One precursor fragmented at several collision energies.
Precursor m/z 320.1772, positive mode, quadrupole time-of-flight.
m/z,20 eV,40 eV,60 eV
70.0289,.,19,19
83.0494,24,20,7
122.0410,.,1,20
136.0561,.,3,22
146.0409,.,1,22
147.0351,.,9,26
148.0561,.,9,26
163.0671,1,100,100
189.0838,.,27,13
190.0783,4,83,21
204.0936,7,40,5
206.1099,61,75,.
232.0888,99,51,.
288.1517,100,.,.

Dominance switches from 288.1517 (C16H19FN3O+) to 163.0671 (C9H8FN2+) across the collision energy range.
adduct: [M+H]+
fragments: 288.1517 C16H19FN3O+; 232.0888 C12H11FN3O+; 206.1099 C11H13FN3+; 204.0936 C11H11FN3+; 190.0783 C10H9FN3+; 189.0838 C11H10FN2+; 163.0671 C9H8FN2+; 148.0561 C9H7FN+
formula: C17H22FN3O2
smiles: COC(C)(C)CC(=O)N1CCN(c2cccc(F)c2C#N)CC1
name: 2-fluoro-6-[4-(3-methoxy-3-methylbutanoyl)piperazin-1-yl]benzonitrile
